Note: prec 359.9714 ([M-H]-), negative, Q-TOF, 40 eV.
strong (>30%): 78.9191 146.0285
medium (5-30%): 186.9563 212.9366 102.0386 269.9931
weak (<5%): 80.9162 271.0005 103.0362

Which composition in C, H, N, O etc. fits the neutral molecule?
C13H13BrFNO3S
Parent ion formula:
C13H12BrFNO3S-
Structure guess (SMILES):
O=C(Cc1ccc(F)c(Br)c1)NC1(C(=O)O)CCSC1
